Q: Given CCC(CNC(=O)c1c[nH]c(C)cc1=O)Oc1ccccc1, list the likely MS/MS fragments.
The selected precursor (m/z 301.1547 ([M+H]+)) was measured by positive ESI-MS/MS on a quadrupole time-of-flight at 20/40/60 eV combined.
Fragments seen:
tall [over 30%]:
136.0402, 207.1134
medium [5 to 30%]:
72.0812, 80.0497, 92.0500, 108.0449, 135.0561, 153.0667, 165.0669, 301.1549
short [up to 5%]:
67.0182, 122.0609, 189.1031
